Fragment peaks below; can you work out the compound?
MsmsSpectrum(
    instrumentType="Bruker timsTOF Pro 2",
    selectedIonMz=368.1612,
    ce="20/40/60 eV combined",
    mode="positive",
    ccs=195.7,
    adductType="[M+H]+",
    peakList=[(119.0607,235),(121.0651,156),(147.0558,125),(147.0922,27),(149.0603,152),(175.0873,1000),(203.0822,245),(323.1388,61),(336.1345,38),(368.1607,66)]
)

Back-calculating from [M+H]+, 368.1612 - 1.0073 yields a neutral mass of 367.1539 Da.
The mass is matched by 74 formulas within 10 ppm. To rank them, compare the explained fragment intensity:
C13H21N9O2S +0.1 ppm, 100%
C17H22FN3O5 -1.2 ppm, 100%
C20H21N3O4 +2.0 ppm, 100%
C15H22ClN7O2 +4.3 ppm, 100%
Candidate C20H21N3O4 preferred (+2.0 ppm, RDBE 12); candidates such as C13H21N9O2S achieve the same coverage only with more heteroatom kinds.
MS2 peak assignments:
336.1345 C19H18N3O3+, loss of methanol (CH4O)
203.0822 C11H11N2O2+, loss of C9H11NO2
175.0873 C10H11N2O+, loss of C10H11NO3
149.0603 C9H9O2+, loss of C11H13N3O2
147.0558 C8H7N2O+, loss of C12H15NO3
121.0651 C8H9O+, loss of C12H13N3O3
119.0607 C7H7N2+, loss of C13H15NO4
Pieces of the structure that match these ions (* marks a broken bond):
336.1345 *C(=O)c1ccc(CNC(=O)Cn2c(=O)n(CC)c3ccccc32)cc1
203.0822 *C(=O)Cn1c(=O)n(CC)c2ccccc21
175.0873 *Cn1c(=O)n(CC)c2ccccc21
149.0603 *Cc1ccc(C(=O)OC)cc1
Assigned: methyl 4-{[2-(3-ethyl-2-oxo-2,3-dihydro-1H-1,3-benzodiazol-1-yl)acetamido]methyl}benzoate / C20H21N3O4 / CCn1c(=O)n(CC(=O)NCc2ccc(C(=O)OC)cc2)c2ccccc21
